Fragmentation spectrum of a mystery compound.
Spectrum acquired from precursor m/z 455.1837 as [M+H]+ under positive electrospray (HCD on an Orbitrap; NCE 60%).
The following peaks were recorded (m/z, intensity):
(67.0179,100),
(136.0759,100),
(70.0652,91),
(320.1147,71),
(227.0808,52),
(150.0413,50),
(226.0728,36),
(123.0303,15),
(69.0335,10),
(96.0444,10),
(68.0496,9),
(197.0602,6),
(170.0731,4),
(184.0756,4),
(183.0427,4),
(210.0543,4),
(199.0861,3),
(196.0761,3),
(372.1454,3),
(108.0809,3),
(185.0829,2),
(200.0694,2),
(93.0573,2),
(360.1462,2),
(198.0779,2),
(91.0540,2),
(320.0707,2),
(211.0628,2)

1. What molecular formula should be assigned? C25H22N6O3
2. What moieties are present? amide, benzene ring, pyrrolidine, imidazole, pyrimidine, alkyne
3. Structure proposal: CC#CC(=O)N1CCC(n2c(=O)n(-c3ccc(Oc4ccccc4)cc3)c3c(N)ncnc32)C1
4. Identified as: Tirabrutinib
